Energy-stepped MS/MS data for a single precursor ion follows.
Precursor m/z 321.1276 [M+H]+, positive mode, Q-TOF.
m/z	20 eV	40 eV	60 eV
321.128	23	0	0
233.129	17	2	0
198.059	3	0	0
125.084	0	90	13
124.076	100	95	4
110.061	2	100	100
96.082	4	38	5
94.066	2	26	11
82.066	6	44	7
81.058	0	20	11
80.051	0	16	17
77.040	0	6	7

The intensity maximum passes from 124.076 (C7H10NO+) at low energy to 110.061 (C6H8NO+) at high energy.
1. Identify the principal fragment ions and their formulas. 233.129 C13H17N2O2+; 125.084 C7H11NO+; 124.076 C7H10NO+; 110.061 C6H8NO+; 96.082 C6H10N+; 94.066 C6H8N+; 82.066 C5H8N+; 81.058 C5H7N+
2. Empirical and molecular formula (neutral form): C16H20N2O3S
3. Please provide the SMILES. C(=O)(CSC)Nc1ccc(OCc2ncc(C(C)C)o2)cc1
